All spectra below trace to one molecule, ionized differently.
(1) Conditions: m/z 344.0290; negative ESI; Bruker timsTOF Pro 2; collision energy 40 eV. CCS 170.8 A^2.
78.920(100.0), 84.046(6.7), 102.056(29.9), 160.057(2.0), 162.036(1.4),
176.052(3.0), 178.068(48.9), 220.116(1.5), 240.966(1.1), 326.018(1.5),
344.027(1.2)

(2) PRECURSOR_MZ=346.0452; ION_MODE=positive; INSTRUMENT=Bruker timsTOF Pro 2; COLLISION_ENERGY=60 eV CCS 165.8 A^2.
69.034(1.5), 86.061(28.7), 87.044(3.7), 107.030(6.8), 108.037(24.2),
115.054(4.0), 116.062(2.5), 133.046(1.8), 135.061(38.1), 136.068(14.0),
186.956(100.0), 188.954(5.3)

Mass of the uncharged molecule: 345.0363 from 344.0290 as [M-H]-; 345.0379 from 346.0452 as [M+H]+.
From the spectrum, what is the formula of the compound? C14H17BrFNO3. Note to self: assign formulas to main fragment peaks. from the [M+H]+ precursor, 186.956 C7H5BrF+, 136.068 C9H9F+, 135.061 C9H8F+, 108.037 C7H5F+, 86.061 C4H8NO+. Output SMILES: CC(Cc1ccc(F)c(Br)c1)C(=O)NCCCC(=O)O. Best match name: 4-{2-[(3-bromo-4-fluorophenyl)methyl]propanamido}butanoic acid.
